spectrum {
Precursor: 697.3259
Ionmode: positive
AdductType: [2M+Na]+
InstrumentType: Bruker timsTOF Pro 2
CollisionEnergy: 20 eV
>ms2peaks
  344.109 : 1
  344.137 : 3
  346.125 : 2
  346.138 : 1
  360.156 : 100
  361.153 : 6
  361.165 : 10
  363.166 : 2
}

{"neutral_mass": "337.1678", "formula": "C21H23NO3", "precursor_ion": "C42H46N2NaO6+", "fragments": "360.156 C21H23NNaO3+"}
